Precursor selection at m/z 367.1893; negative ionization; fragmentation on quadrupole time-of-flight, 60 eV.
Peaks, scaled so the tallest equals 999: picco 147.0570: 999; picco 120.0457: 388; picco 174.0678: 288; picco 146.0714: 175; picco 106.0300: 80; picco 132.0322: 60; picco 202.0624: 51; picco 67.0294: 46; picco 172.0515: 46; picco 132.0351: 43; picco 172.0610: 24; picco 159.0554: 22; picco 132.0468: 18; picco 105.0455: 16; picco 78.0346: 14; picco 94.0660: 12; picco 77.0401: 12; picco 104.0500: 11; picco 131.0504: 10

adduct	[M-H]-
neutral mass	368.1961
precursor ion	C19H23N6O2-
fragments	202.0624 C10H8N3O2-, 174.0678 C9H8N3O-, 147.0570 C8H7N2O-, 146.0714 C8H8N3-, 67.0294 C3H3N2-
formula	C19H24N6O2
rdbe	11
groups	amide; piperidine; pyrazole; pyrimidine
smiles	C1CN(C(=O)Cc2c(C)nc3cc(=O)[nH]n3c2C)CCC1Cn1cccn1
